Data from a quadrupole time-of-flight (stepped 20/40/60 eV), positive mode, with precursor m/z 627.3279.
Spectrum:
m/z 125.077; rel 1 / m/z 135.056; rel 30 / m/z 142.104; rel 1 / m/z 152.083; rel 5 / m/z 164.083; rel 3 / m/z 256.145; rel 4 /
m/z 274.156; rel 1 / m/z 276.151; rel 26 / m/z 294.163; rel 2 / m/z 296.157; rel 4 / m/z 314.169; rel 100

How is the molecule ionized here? [2M+H]+. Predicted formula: C15H21F2N3O2. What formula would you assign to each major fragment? 296.157 C15H20F2N3O+. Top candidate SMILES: FC(F)(CNC(=O)c1n[nH]c2c1CCC2)C1(O)CCCCC1.
